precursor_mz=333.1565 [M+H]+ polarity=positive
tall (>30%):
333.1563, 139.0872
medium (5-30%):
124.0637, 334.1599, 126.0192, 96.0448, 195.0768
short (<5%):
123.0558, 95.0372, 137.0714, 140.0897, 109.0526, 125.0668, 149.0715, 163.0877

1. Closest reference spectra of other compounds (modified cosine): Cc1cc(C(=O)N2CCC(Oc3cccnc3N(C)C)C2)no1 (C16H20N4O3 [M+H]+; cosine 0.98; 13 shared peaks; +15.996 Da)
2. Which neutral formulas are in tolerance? C16H20N4O4 (+2.3 ppm), C14H28ClF2O2P (+2.6 ppm), C13H24ClF3N2O2 (+4.2 ppm), C13H26F2O5S (+7.0 ppm); 48 CHNOPSFCl formulas within 10 ppm
3. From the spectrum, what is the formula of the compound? C16H20N4O4
4. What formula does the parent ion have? C16H21N4O4+
5. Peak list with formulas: 195.0768 C9H11N2O3+, 139.0872 C7H11N2O+, 137.0714 C7H9N2O+, 126.0192 C5H4NO3+, 124.0637 C6H8N2O+, 123.0558 C6H7N2O+, 96.0448 C5H6NO+
6. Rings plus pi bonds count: 9
7. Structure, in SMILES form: COc1cc(C(=O)N2CCC(Oc3cccnc3N(C)C)C2)on1
8. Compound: 3-{[1-(3-methoxy-1,2-oxazole-5-carbonyl)pyrrolidin-3-yl]oxy}-N,N-dimethylpyridin-2-amine
9. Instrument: Bruker timsTOF Pro 2
10. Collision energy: stepped 20/40/60 eV
11. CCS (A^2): 170.8
